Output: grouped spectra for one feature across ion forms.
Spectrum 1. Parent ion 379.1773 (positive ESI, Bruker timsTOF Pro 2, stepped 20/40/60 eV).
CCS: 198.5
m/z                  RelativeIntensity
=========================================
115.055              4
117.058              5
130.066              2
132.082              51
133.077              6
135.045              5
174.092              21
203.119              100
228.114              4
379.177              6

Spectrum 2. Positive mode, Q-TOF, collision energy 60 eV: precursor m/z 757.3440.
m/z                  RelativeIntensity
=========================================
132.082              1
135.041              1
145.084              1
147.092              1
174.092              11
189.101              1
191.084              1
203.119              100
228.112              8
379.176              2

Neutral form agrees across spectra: 378.1700 from 379.1773 as [M+H]+, 378.1684 from 757.3440 as [2M+H]+.
- Anyone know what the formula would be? C21H22N4O3
- Annotated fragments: from the [M+H]+ precursor, 203.119 C12H15N2O+; 174.092 C11H12NO+; 133.077 C8H9N2+; 132.082 C9H10N+; 117.058 C8H7N+
- Which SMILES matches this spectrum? COc1ccc(-c2nc(CN3CCc4c(cccc4NC(C)=O)C3)no2)cc1
